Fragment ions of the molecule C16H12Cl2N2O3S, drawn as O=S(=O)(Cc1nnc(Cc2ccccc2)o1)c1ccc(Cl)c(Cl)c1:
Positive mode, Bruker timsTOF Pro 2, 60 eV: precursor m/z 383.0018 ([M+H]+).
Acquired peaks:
-----
Mz: 90.0469 | intensity: 5
Mz: 91.0544 | intensity: 100
Mz: 103.0554 | intensity: 4
Mz: 106.0657 | intensity: 2
Mz: 115.0549 | intensity: 4
Mz: 117.0708 | intensity: 6
Mz: 118.0414 | intensity: 13
Mz: 129.0579 | intensity: 2
Mz: 130.0665 | intensity: 3
Mz: 132.0682 | intensity: 2
Mz: 174.0803 | intensity: 9
-----
